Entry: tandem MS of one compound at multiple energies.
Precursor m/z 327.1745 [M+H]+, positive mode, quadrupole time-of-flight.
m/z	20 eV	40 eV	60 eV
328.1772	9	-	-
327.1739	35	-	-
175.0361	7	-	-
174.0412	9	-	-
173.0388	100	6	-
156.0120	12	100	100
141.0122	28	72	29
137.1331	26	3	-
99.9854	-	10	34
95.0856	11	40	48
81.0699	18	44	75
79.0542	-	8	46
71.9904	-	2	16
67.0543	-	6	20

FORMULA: C16H26N2O3S
SMILES: COCc1nc(C(=O)NC(C(C)C)C2(CO)CCCC2)cs1
